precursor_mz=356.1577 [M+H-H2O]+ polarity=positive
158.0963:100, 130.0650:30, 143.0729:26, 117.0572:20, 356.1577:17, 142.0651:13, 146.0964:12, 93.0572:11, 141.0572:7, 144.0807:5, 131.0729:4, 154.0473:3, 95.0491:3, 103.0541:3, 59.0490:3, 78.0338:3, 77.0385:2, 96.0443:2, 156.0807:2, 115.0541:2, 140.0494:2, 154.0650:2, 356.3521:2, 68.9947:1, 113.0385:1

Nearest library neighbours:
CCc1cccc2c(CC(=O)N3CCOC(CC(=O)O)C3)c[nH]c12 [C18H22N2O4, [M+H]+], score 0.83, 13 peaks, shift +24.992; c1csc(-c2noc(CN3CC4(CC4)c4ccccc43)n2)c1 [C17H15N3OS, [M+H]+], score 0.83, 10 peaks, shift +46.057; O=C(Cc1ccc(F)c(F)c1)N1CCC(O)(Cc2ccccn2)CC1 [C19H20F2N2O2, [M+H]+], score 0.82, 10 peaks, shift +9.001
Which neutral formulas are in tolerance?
C17H22F3N3O3 (-0.9 ppm), C10H22F3N9OS (-2.7 ppm), C14H23N5O7 (+3.3 ppm), C14H32ClN3O2S2 (-3.9 ppm), C15H22ClF2N7 (+4.4 ppm); 38 CHNOPSFCl formulas within 5 ppm
Elemental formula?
C17H22F3N3O3
Identify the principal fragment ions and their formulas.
158.0963 C11H12N+; 146.0964 C10H12N+; 144.0807 C10H10N+; 143.0729 C10H9N+; 142.0651 C10H8N+; 130.0650 C9H8N+; 117.0572 C8H7N+; 93.0572 C6H7N+
SMILES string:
CC(C)(NC(=O)C(F)(F)F)C(=O)N1CCC(O)(Cc2ccccn2)CC1
Instrument:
Orbitrap ID-X, MSn scans merged into one pseudo-MS2
Energy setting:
merged NCE 20/40/45/60
